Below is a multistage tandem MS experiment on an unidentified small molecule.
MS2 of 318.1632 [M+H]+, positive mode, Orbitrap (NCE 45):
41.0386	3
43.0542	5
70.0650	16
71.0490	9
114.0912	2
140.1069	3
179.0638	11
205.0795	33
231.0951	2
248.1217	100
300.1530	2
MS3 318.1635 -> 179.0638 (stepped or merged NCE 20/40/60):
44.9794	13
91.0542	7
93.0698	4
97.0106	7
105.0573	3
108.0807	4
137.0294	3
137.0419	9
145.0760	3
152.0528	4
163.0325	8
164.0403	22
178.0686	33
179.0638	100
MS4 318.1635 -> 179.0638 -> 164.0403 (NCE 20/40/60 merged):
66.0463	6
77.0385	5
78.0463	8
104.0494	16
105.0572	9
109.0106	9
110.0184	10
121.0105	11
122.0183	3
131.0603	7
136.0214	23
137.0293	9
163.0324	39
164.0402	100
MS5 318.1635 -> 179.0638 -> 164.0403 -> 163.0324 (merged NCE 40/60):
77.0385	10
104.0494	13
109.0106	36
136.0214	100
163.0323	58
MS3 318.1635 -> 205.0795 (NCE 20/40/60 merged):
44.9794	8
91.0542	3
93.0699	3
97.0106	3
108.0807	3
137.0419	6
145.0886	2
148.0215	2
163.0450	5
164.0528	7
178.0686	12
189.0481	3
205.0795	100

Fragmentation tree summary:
C17H24N3OS+ -(C8H13NO)-> C9H11N2S+ -(CH3)-> C8H8N2S+ -(H)-> C8H7N2S+
C17H24N3OS+ -(C6H11NO)-> C11H13N2S+
Elemental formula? C17H23N3OS
Structure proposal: CCCC(=O)N1CCN(c2nc3cc(C)cc(C)c3s2)CC1
